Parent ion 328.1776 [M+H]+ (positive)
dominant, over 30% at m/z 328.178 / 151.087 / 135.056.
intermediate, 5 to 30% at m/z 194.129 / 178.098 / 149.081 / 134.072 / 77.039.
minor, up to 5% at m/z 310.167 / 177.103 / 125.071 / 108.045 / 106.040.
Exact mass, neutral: 327.1695. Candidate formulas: C12H24F3N5S (-0.4 ppm), C17H21N5O2 (+2.4 ppm), C14H25N5O2S (-7.9 ppm); 31 CHNOPSFCl formulas within 10 ppm. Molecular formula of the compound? C17H21N5O2. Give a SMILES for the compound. COc1ccnc(N2CCN(C(=O)c3cc(C4CC4)[nH]n3)CC2)c1. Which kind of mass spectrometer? Bruker timsTOF Pro 2. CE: stepped 20/40/60 eV. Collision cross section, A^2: 178.9.
